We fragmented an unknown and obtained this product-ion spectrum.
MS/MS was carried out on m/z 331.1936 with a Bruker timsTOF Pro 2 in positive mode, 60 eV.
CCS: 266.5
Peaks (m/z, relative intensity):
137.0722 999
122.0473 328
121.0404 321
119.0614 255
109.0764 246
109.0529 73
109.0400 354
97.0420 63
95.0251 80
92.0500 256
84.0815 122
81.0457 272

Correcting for [M+H]+, the parent compound comes out at 331.1936 - 1.0073 = 330.1863 Da.
Taking C18H23FN4O from the 29 candidates at 10 ppm (+2.2 ppm error, RDBE 9).
Reading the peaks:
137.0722 C7H9N2O+, loss of C11H15FN2
122.0473 C6H6N2O+, loss of C12H18FN2
121.0404 C6H5N2O+, loss of C12H19FN2
109.0764 C6H9N2+, loss of C12H15FN2O
95.0251 C4H3N2O+, loss of C14H21FN2
92.0500 C6H6N+, loss of C12H18FN3O
84.0815 C5H10N+, loss of C13H14FN3O; tetrahydropyridinium (piperidine type)
Observed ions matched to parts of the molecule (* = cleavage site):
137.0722 *C(=O)c1cn[nH]c1C(C)C
109.0764 *c1cn[nH]c1C(C)C
95.0251 *C(=O)c1cn[nH]c1*
92.0500 *Nc1ccccc1*
So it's CC(C)c1[nH]ncc1C(=O)N1CCC(Nc2ccccc2F)CC1, which fits C18H23FN4O.
